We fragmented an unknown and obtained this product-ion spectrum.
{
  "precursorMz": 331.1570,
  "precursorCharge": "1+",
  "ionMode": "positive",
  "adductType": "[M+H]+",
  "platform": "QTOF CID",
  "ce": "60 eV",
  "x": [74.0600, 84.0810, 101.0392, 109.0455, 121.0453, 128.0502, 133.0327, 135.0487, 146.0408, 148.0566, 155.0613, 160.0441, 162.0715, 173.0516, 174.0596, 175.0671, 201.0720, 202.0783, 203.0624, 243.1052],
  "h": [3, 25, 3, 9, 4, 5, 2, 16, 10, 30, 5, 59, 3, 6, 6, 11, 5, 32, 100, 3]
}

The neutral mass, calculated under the [M+H]+ assumption, is 331.1570 - 1.0073 = 330.1497 Da.
Q: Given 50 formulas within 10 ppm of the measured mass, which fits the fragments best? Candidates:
C8H21F2N8O2P +1.2 ppm, 93%
C17H19FN4O2 +1.6 ppm, 100%
C10H16F2N10O +6.2 ppm, 97%
C12H22N6O3S +7.0 ppm, 92%
Fragment-based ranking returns C17H19FN4O2; error = +1.6 ppm, RDBE = 10.
Sub-formulas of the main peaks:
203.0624 C11H8FN2O+, loss of C6H12N2O
202.0783 C11H9FN3+, loss of C6H11NO2
175.0671 C10H8FN2+, loss of C7H12N2O2
160.0441 C9H5FN2+, loss of C8H15N2O2
146.0408 C9H5FN+, loss of C8H15N3O2
109.0455 C7H6F+, loss of C10H14N4O2; fluorobenzyl
84.0810 C5H10N+, loss of C12H10FN3O2
The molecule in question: 4-[1-(4-fluoro-2-methylphenyl)-1H-pyrazole-3-carbonyl]-3-methyl-1,4-diazepan-2-one (C17H19FN4O2), SMILES Cc1cc(F)ccc1-n1ccc(C(=O)N2CCCNC(=O)C2C)n1.
